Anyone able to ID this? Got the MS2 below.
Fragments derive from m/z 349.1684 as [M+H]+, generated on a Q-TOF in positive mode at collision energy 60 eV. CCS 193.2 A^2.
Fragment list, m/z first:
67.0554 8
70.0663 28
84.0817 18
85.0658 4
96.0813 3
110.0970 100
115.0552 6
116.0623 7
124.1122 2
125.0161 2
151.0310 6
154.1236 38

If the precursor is [M+H]+, then M = 349.1684 - 1.0073 = 348.1611 Da.
59 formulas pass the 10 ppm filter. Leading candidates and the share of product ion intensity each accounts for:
C19H25ClN2O2 +1.9 ppm, 100%
C18H25N2O3P +2.4 ppm, 100%
C17H21FN4O3 +3.9 ppm, 100%
C12H19F3N8O -6.5 ppm, 100%
Tie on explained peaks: C19H25ClN2O2 vs C18H25N2O3P. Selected C19H25ClN2O2 at +1.9 ppm, RDBE 8.
Reading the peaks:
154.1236 C9H16NO+, loss of C10H10ClNO
110.0970 C7H12N+, loss of C12H14ClNO2
84.0817 C5H10N+, loss of C14H16ClNO2
70.0663 C4H8N+, loss of C15H18ClNO2; pyrrolinium (proline/pyrrolidine immonium)
67.0554 C5H7+, loss of C14H19ClN2O2
Interpreted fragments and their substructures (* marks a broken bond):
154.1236 *C1CCCN1C1CCOCC1
70.0663 *C1CCCN1*
Final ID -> O=C(NC1CC1c1ccc(Cl)cc1)C1CCCN1C1CCOCC1 | C19H25ClN2O2
